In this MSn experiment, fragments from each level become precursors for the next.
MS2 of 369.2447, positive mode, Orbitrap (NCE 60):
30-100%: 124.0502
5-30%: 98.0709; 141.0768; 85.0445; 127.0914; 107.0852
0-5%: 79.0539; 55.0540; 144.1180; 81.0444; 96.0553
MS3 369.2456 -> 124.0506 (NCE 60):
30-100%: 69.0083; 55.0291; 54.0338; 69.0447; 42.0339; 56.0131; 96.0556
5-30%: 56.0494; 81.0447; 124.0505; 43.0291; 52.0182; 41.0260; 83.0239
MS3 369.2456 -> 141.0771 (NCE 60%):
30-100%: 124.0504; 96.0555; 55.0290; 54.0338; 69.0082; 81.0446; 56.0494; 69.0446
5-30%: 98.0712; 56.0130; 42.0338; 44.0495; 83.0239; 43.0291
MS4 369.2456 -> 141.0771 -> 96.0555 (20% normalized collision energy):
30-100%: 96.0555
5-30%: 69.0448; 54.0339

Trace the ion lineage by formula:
C19H31F2N4O+ -(C14H25F2N)-> C5H6N3O+
C19H31F2N4O+ -(C14H22F2)-> C5H9N4O+ -(CH3NO)-> C4H6N3+
Precursor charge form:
[M+H]+
Anyone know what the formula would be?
C19H30F2N4O
Putative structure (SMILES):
Cc1cn(C2CCCCC2)nc1NC(=O)NC(C)C1CCC(F)(F)CC1
